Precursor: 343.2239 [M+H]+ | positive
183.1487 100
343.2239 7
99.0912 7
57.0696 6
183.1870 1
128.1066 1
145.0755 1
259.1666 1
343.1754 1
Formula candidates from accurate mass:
C18H26N6O (-0.5 ppm), C20H29F3O (-1.2 ppm), C13H26F4N6 (+3.3 ppm); 12 CHNOPSFCl formulas within 5 ppm
Formula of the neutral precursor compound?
C18H26N6O
Key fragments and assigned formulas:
183.1487 C10H19N2O+, 99.0912 C5H11N2+, 57.0696 C4H9+
What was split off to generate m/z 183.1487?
C8H8N4
Annotated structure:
Cc1ccc(-n2nnnc2CN2CCN(C(=O)C(C)(C)C)CC2)cc1
MS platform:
Orbitrap ID-X
Which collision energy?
15% (normalized)
